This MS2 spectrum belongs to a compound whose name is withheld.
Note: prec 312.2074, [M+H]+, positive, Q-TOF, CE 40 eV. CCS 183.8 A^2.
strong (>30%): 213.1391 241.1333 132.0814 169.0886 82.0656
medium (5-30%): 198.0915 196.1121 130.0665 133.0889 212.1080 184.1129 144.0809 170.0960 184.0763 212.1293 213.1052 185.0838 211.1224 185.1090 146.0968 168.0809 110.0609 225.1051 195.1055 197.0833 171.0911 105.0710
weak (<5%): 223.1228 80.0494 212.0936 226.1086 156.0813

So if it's [M+H]+, the molecule itself is 312.2074 - 1.0073 = 311.2001 Da.
10 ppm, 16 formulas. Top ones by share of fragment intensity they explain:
C19H25N3O +1.2 ppm, 100%
C9H23F2N9O +2.4 ppm, 73%
C11H29N5O3S +3.3 ppm, 62%
C12H22FN9 +6.1 ppm, 85%
m/z 110.0609 unexplained by C12H22FN9; explained by C19H25N3O as C6H8NO+.
With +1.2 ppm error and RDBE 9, C19H25N3O fits the fragments better than the alternatives.
Interpreting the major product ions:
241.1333 C15H17N2O+, loss of pyrrolidine (C4H9N)
213.1391 C14H17N2+, loss of C5H9NO
198.0915 C13H12NO+, loss of C6H14N2
196.1121 C14H14N+, loss of C5H12N2O
169.0886 C12H11N+, loss of C7H15N2O
133.0889 C9H11N+, loss of C10H15N2O
132.0814 C9H10N+, loss of C10H16N2O
130.0665 C9H8N+, loss of C10H18N2O
82.0656 C5H8N+, loss of C14H18N2O
Fragmentation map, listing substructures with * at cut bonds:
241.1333 *Cc1cccc2c1CCN2C(=O)C12CC1CCN2
133.0889 *Cc1cccc2c1CCN2*
132.0814 *Cc1cccc2c1CCN2*
130.0665 *Cc1cccc2c1CCN2*
In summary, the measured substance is O=C(N1CCc2c(CN3CCCC3)cccc21)C12CC1CCN2, of composition C19H25N3O.
